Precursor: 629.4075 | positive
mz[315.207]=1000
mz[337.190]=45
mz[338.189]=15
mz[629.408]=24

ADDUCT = [2M+H]+
FORMULA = C19H26N2O2
PRECURSOR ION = C38H53N4O4+
INSTRUMENT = Bruker timsTOF Pro 2
COLLISION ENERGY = 20 eV
CCS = 247.2
